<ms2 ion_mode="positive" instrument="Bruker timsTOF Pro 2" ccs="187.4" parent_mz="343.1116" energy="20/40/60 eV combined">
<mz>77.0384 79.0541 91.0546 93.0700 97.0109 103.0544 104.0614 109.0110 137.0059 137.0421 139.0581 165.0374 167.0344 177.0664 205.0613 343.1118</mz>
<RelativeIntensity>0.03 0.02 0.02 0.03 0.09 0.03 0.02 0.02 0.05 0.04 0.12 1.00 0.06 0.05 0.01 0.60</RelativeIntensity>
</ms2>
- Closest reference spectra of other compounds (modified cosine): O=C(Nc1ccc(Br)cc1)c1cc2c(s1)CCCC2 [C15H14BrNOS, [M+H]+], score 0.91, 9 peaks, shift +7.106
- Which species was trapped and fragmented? [M+H]+
- Formulas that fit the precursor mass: C8H14ClF3N10 (-0.1 ppm), C10H17ClF6N4 (-0.8 ppm), C13H21F3N2OS2 (-1.2 ppm), C18H18N2O3S (+1.5 ppm), C13H25Cl2N2O2P (+3.7 ppm); 89 CHNOPSFCl formulas within 10 ppm
- Anyone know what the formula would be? C18H18N2O3S
- Parent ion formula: C18H19N2O3S+
- Assign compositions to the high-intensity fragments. 177.0664 C9H9N2O2+, 165.0374 C9H9OS+, 139.0581 C8H11S+, 137.0059 C7H5OS+, 97.0109 C5H5S+
- Any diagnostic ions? 77.0384 = phenyl
- Resolved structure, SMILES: CC1Oc2ccc(NC(=O)c3cc4c(s3)CCCC4)cc2NC1=O
